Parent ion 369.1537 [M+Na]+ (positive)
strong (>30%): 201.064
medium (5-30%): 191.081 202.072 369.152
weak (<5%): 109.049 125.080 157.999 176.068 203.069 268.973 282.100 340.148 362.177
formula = C17H22N4O4
fragments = 202.072 C9H11N2NaO2+, 201.064 C9H10N2NaO2+, 191.081 C10H11N2O2+
groups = amide, lactam
smiles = CNC(=O)C1CC(=O)N(C2CN(C(=O)c3nc(C4CC4)oc3C)C2)C1
instrument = Bruker timsTOF Pro 2
collision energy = 40 eV
ccs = 184.5
